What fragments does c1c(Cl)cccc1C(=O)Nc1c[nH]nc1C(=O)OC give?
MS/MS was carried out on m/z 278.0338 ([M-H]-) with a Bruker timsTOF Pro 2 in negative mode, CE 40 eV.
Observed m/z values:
# m/e	abundance
246.0074	75
190.0062	100
163.9922	3
163.9882	3
154.0274	9
147.0015	3
135.9945	11
135.0264	2
134.9974	3
79.0075	26
Ion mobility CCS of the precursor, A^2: 164.1
